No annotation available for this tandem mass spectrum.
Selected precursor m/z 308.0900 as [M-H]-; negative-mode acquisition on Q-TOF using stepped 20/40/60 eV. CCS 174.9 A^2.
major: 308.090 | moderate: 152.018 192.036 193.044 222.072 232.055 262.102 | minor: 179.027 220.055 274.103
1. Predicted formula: C14H19N3OS2
2. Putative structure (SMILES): Cc1sc2nc(CN(C)C3CCSC3)[nH]c(=O)c2c1C
